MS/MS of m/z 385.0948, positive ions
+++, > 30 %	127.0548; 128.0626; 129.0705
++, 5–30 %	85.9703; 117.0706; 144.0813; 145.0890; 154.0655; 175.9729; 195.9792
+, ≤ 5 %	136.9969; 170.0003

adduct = [M+H]+
candidate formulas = C11H10F6N8O (-1.7 ppm), C16H15F3N4O2S (+1.9 ppm), C23H19Cl2F (+7.1 ppm); 182 CHNOPSFCl formulas within 10 ppm
formula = C16H15F3N4O2S
precursor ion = C16H16F3N4O2S+
fragments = 195.9792 C4HF3N3OS+; 175.9729 C4F2N3OS+; 154.0655 C11H8N+; 144.0813 C10H10N+; 136.9969 C3H3F2N2S+
smiles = O=C(Nc1nnc(C(F)(F)F)s1)N1CCOC2(CCc3ccccc32)C1
instrument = Bruker timsTOF Pro 2
collision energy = 60 eV
ccs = 182.9
